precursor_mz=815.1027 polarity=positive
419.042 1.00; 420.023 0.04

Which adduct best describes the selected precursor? [2M+Na]+
Which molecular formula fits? C15H16N4O5S2
Instrument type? Bruker timsTOF Pro 2
Collision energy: 40 eV
CCS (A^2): 252.3
